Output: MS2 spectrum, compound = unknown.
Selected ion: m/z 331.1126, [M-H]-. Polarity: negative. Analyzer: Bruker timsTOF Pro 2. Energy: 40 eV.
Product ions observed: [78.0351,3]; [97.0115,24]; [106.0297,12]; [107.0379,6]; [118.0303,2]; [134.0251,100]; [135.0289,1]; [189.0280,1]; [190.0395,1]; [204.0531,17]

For [M-H]- the neutral molecule weighs 331.1126 + 1.0073 = 332.1199.
Of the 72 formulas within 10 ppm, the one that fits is C17H20N2O3S (+1.2 ppm, RDBE 9).
Interpreting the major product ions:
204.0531 C10H8N2O3-, loss of C7H11S
134.0251 C7H4NO2-, loss of C10H15NOS
107.0379 C6H5NO-, loss of C11H14NO2S
106.0297 C6H4NO-, loss of C11H15NO2S
97.0115 C5H5S-, loss of C12H14N2O3
Which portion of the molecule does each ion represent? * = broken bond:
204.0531 *C(=O)N(*)CC(=O)Nc1ccc(OC)cc1
134.0251 *Oc1ccc(NC(*)=O)cc1
107.0379 *Nc1ccc(O*)cc1
106.0297 *Nc1ccc(O*)cc1
Assigned: 2-[N-ethyl-1-(5-methylthiophen-2-yl)formamido]-N-(4-methoxyphenyl)acetamide / C17H20N2O3S / CCN(CC(=O)Nc1ccc(OC)cc1)C(=O)c1ccc(C)s1
Similar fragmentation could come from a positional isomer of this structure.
